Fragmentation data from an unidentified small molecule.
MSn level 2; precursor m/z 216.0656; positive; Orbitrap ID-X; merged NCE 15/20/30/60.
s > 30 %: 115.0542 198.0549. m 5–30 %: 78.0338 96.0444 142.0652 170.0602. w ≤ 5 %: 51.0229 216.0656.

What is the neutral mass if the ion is [M+H]+? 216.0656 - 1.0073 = 215.0583 Da.
Filtering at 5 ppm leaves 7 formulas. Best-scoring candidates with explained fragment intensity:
C12H9NO3 +0.4 ppm, 100%
C10H11F2NS +1.4 ppm, 22%
C7H10ClN5O +4.4 ppm, 18%
C9H10FNO4 -4.9 ppm, 18%
Annotation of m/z 198.0549 as C12H8NO2+ requires C12H9NO3; C10H11F2NS cannot supply it.
The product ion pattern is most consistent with C12H9NO3 (mass error +0.4 ppm, RDBE 9).
Fragment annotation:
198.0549 C12H8NO2+, loss of water (H2O)
170.0602 C11H8NO+, loss of formic acid (or H2O + CO) (CH2O2)
142.0652 C10H8N+, loss of C2H2O3
96.0444 C5H6NO+, loss of C7H4O2
78.0338 C5H4N+, loss of C7H6O3
These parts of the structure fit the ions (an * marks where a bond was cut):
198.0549 *C(=O)c1ccccc1Oc1ccccn1
170.0602 *c1ccccc1Oc1ccccn1
96.0444 *Oc1ccccn1
78.0338 *c1ccccn1
Verdict: 2-(pyridin-2-yloxy)benzoic acid, formula C12H9NO3, SMILES c1(Oc2ccccc2C(=O)O)ccccn1.
